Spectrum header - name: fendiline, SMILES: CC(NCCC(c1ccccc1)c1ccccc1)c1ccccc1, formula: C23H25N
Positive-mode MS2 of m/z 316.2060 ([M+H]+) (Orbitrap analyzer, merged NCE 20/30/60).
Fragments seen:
79.0539	0.12
91.0539	0.19
103.0539	0.08
105.0696	1.00
117.0696	0.06
167.0854	0.09
212.1432	0.64
316.2062	0.06
